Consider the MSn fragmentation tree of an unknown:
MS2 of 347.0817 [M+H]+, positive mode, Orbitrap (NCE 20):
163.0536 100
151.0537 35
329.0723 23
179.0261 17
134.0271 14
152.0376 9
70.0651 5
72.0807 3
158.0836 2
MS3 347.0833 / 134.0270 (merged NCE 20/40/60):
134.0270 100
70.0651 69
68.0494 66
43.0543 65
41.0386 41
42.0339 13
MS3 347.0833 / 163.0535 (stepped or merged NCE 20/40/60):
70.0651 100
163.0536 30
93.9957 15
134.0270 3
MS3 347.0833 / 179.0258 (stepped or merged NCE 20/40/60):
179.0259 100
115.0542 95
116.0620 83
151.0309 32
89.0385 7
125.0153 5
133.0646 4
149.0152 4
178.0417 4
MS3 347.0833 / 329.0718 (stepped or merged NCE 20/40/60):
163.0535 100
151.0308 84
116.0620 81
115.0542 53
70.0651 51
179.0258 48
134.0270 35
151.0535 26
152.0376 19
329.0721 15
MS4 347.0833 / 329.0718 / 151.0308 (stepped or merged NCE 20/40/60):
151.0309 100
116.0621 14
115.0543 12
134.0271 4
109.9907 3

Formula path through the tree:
C14H20ClN2O4S+, minus C10H12ClNO2 gives C4H8NO2S+
C14H20ClN2O4S+, minus C9H9ClO2 gives C5H11N2O2S+
C14H20ClN2O4S+, minus C4H12N2O3S gives C10H8ClO+
C14H20ClN2O4S+, minus H2O gives C14H18ClN2O3S+, minus C5H10N2O3S gives C9H8Cl+
Q: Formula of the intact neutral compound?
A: C14H19ClN2O4S
Q: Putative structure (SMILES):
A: O=C(O)C(CNS(=O)(=O)N1CCCC1)Cc1ccc(Cl)cc1
